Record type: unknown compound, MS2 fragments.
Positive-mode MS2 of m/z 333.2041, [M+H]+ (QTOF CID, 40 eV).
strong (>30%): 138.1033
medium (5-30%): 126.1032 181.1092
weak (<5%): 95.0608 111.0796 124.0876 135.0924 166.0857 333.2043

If [M+H]+ is correct, the neutral compound is 333.2041 - 1.0073 = 332.1968 Da.
Of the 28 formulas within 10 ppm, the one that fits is C16H24N6O2 (+2.3 ppm, RDBE 8).
Explaining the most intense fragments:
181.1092 C8H13N4O+, loss of C8H12N2O
138.1033 C7H12N3+, loss of C9H13N3O2
126.1032 C6H12N3+, loss of C10H13N3O2
124.0876 C6H10N3+, loss of C10H15N3O2
95.0608 C5H7N2+, loss of C11H18N4O2
Substructure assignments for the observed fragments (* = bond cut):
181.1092 *C(=O)NCc1cnc(N(C)C)n1C
138.1033 *Cc1cnc(N(C)C)n1C
126.1032 *c1cnc(N(C)C)n1C
124.0876 *c1cnc(N(C)C)n1C
Structure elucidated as CN(C)c1ncc(CNC(=O)C2CCCOC2c2cn[nH]c2)n1C; its formula is C16H24N6O2.
